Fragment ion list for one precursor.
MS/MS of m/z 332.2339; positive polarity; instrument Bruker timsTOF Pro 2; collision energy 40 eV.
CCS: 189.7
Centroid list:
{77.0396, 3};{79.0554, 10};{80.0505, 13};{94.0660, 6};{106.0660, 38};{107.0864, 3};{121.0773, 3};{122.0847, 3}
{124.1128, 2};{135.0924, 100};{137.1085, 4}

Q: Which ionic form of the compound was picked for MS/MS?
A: [M+H]+
Q: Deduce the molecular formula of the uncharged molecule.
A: C19H29N3O2
Q: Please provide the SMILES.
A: CCOC1CC(NC(=O)N(C)C(C)c2ccncc2)C12CCCC2
